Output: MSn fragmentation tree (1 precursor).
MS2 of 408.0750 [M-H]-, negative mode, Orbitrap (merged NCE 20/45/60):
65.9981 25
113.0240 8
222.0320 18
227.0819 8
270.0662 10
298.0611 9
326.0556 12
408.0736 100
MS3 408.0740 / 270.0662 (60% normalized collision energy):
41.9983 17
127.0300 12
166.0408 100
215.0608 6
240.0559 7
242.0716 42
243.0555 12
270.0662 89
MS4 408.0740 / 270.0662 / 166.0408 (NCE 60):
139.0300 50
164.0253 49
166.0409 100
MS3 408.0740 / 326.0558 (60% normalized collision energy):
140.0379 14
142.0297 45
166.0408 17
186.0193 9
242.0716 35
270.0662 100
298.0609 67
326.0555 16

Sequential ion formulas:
C21H15ClN3O4-, minus C4H7ClO3 gives C17H8N3O-
C21H15ClN3O4-, minus C2H7ClO gives C19H8N3O3-
Question: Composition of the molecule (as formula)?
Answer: C21H16ClN3O4
Question: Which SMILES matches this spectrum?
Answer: CCOC(=O)c1c(Nc2ccccc2Cl)oc(C=C2C=Nc3ncccc32)c1O
Question: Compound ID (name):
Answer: Cdc7-IN-1
